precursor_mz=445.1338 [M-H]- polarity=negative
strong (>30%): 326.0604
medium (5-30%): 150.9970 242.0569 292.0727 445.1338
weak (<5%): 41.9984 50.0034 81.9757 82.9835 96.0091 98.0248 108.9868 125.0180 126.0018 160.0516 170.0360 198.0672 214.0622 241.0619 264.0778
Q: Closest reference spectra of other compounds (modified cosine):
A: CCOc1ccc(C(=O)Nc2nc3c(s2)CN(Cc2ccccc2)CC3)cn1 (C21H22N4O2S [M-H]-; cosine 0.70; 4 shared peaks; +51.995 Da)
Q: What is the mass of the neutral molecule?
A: 446.1413
Q: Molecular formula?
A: C24H22N4O3S
Q: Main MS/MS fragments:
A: 326.0604 C16H12N3O3S-, 150.9970 C6H3N2OS-, 98.0248 C4H4NO2-
Q: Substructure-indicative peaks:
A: 41.9984 = cyanate
Q: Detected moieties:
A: amide, imide, tertiary amine, benzene ring, thiazole
Q: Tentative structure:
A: O=C(Nc1nc2c(s1)CN(Cc1ccccc1)CC2)c1cccc(N2C(=O)CCC2=O)c1
Q: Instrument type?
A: Orbitrap ID-X, MSn scans merged into one pseudo-MS2
Q: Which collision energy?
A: stepped or merged NCE 20/40/45/60
